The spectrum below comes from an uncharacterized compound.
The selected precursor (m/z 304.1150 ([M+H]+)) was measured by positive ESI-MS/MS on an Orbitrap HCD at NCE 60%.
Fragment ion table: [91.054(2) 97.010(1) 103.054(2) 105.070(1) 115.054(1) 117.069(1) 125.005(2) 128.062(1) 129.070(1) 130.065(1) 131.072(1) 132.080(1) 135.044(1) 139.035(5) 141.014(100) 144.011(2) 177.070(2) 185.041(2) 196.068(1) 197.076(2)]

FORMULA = C17H15F2NO2
GROUPS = amide; benzene ring; morpholine; aryl fluoride
SMILES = O=C(c1c(F)cccc1F)N1CCOC(c2ccccc2)C1
